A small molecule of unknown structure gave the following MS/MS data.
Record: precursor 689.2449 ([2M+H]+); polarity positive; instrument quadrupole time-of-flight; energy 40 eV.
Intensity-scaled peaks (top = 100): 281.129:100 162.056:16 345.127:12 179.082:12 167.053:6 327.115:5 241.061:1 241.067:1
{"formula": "C18H20N2O3S", "rdbe": "10", "groups": "amide; benzene ring", "smiles": "CNC(=O)c1cccc(C(=O)NC(CS(C)=O)c2ccccc2)c1"}
